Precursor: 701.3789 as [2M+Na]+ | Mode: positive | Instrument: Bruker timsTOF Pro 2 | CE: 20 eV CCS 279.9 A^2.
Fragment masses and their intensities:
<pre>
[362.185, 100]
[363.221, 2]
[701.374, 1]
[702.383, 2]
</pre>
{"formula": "C20H25N3O2", "fragments": "362.185 C20H25N3NaO2+"}
